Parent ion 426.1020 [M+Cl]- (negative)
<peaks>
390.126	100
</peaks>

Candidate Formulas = C12H16F3N9O3 (-0.6 ppm), C22H18FN3O3 (-1.6 ppm), C14H20ClF2N7O2 (-2.3 ppm); 62 CHNOPSFCl formulas within 5 ppm
Formula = C22H18FN3O3
Neutral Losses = ClH (hydrogen chloride) to 390.126
Smiles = NC(=O)c1cccc(Oc2ccc(NC(=O)C3CC3c3ccc(F)cc3)cn2)c1
Name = 3-({5-[(1R,2R)-2-(4-fluorophenyl)cyclopropaneamido]pyridin-2-yl}oxy)benzamide
Instrument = Orbitrap ID-X
Collision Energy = NCE 15%
